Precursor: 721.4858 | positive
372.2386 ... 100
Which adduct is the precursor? [2M+Na]+
Formula: C18H31N5O2
Which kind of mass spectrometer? Bruker timsTOF Pro 2
Which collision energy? 20 eV
CCS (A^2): 267.8
